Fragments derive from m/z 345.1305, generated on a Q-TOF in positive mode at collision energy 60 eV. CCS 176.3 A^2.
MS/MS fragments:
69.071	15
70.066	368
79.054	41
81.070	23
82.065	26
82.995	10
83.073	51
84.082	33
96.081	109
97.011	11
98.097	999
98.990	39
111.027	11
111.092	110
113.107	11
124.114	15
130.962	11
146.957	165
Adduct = [M+H]+
Formula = C15H24N2O3S2
Smiles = O=S(=O)(NC1CCN(CC2CCCOC2)CC1)c1cccs1
